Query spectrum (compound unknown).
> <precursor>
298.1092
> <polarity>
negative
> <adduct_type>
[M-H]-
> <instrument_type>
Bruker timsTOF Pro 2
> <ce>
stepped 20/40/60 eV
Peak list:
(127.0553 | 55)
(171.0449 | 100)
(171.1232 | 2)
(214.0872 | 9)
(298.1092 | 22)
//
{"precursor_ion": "C17H16NO4-", "fragments": "214.0872 C13H12NO2-, 127.0553 C10H7-", "formula": "C17H17NO4", "rdbe": "10", "groups": "carboxylic acid; amide; benzene ring; morpholine", "smiles": "OC(=O)CC1CN(C(=O)c2ccc3ccccc3c2)CCO1"}
